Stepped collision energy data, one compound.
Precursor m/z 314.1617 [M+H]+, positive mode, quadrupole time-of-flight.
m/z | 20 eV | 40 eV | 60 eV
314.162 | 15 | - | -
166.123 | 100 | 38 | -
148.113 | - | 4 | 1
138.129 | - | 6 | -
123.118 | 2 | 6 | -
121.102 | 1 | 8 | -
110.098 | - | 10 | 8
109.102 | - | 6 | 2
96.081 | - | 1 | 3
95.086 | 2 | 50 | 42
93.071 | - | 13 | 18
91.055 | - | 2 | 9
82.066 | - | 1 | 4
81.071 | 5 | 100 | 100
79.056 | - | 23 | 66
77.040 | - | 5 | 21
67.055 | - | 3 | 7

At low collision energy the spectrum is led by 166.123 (C10H16NO+); at high energy, 81.071 (C6H9+) takes over.
1. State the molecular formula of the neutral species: C16H19N5O2
2. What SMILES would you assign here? O=C(c1nc(-c2cnccn2)no1)N1CCC(C2CCC2)CC1
